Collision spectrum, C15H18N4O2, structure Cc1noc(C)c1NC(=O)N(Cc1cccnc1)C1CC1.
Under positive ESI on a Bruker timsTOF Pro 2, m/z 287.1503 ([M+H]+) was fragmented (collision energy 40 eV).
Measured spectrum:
Mz = 65.039 | abundance = 3 / Mz = 80.050 | abundance = 6 / Mz = 92.050 | abundance = 100 / Mz = 93.057 | abundance = 33 / Mz = 94.065 | abundance = 14 / Mz = 106.066 | abundance = 5 / Mz = 107.073 | abundance = 2 / Mz = 117.058 | abundance = 5 / Mz = 118.065 | abundance = 3 / Mz = 119.061 | abundance = 24 / Mz = 130.065 | abundance = 3 / Mz = 132.081 | abundance = 6 / Mz = 133.077 | abundance = 8 / Mz = 149.108 | abundance = 4
